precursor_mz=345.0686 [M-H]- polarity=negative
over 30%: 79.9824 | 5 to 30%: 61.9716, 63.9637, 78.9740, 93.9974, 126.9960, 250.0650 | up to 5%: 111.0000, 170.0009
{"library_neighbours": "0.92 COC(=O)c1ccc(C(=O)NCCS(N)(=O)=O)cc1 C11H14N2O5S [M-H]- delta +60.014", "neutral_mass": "346.0754", "formula": "C14H19ClN2O4S", "fragments": "250.0650 C13H13ClNO2-; 170.0009 C7H5ClNO2-; 126.9960 C6H4ClO-; 93.9974 CH4NO2S-; 79.9824 H2NO2S-; 78.9740 HNO2S-; 63.9637 O2S-; 61.9716 NOS-", "rdbe": "6", "name": "[1-(5-chloro-2-methoxybenzoyl)piperidin-3-yl]methanesulfonamide", "smiles": "COc1ccc(Cl)cc1C(=O)N1CCCC(CS(N)(=O)=O)C1", "instrument": "Bruker timsTOF Pro 2", "collision_energy": "40 eV", "ccs": "176.1"}
